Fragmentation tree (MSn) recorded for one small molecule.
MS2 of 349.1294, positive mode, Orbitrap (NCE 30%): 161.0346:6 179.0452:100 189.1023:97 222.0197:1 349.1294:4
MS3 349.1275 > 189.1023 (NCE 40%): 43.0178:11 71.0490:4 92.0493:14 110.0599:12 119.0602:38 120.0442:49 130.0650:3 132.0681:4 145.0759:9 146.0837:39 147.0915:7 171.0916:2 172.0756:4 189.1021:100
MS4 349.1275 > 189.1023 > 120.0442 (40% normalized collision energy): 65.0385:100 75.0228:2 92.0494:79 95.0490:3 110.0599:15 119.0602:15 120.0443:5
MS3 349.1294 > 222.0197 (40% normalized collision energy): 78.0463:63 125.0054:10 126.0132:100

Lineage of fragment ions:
C19H17N4O3+ -(C8H4N2O2)-> C11H13N2O+ -(C4H7N)-> C7H6NO+
Which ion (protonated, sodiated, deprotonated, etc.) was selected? [M+H]+. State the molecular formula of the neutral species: C19H16N4O3. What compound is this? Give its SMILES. n1[nH]c(-c2ccco2)cc1C(=O)Nc1cccc(-c2nc(C)c(C)o2)c1.
